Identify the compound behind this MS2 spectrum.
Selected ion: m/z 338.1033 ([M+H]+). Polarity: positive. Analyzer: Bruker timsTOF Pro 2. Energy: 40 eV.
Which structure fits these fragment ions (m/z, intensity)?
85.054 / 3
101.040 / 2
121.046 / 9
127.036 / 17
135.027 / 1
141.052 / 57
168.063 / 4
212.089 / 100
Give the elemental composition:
C17H17F2NO2S
Any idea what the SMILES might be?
O=C(CCc1cc(F)ccc1F)NCCS(=O)c1ccccc1
